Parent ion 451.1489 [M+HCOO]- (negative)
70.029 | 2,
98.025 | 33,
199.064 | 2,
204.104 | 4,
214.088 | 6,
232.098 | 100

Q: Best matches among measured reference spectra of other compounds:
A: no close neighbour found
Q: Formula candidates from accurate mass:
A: C21H21F3N2O3 (+0.7 ppm), C16H19FN8O4 (-1.6 ppm), C13H25F3N4O5S (+2.3 ppm); 160 CHNOPSFCl formulas within 10 ppm
Q: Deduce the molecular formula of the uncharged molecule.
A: C21H21F3N2O3
Q: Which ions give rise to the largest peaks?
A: 232.098 C13H14NO3-, 98.025 C4H4NO2-
Q: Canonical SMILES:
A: COc1ccc(CCNC(=O)C2CC(=O)N(c3cccc(C(F)(F)F)c3)C2)cc1
Q: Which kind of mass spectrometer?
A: Bruker timsTOF Pro 2
Q: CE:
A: 40 eV
Q: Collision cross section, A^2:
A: 201.0
